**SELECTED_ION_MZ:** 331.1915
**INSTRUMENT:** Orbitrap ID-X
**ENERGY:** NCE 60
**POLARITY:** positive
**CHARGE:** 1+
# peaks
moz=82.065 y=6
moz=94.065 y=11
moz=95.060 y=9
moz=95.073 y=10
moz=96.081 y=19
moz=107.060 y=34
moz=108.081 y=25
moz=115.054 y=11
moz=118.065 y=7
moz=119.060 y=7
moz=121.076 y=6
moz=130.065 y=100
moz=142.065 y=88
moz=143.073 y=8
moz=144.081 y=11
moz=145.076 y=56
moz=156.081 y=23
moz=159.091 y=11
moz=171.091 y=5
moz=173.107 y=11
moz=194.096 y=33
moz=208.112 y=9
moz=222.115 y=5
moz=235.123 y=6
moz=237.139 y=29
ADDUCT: [M+H]+
CANDIDATE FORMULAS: C17H27FO5 (-0.1 ppm), C13H23F5N4 (-0.2 ppm), C15H29F3O2S (+0.6 ppm), C21H22N4 (-0.7 ppm), C14H28F2O6 (-3.5 ppm); 17 CHNOPSFCl formulas within 5 ppm
FORMULA: C21H22N4
GROUPS: tertiary amine, benzene ring, pyridine, pyrrolidine
SMILES: c1ccc(N2CC3CCN(Cc4ccnc5ccccc45)C3C2)nc1
